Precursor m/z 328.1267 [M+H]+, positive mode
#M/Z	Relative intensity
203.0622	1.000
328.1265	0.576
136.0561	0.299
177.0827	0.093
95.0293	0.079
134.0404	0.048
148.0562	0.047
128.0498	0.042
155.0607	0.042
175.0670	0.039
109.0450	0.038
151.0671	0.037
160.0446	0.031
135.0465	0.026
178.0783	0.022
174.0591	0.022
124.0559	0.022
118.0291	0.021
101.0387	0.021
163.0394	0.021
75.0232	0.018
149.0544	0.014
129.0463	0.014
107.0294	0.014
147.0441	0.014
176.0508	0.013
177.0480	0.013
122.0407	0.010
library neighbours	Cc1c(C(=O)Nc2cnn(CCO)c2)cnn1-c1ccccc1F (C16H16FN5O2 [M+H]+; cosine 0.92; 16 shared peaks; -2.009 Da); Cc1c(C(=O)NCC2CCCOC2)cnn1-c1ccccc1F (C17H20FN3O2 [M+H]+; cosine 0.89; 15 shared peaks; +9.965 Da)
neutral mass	327.1183
formula	C18H15F2N3O
precursor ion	C18H16F2N3O+
diagnostic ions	109.0450 = fluorobenzyl
smiles	Cc1c(F)cccc1NC(=O)c1cnn(-c2ccccc2F)c1C
instrument	Bruker timsTOF Pro 2
collision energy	20/40/60 eV combined
ccs	176.8
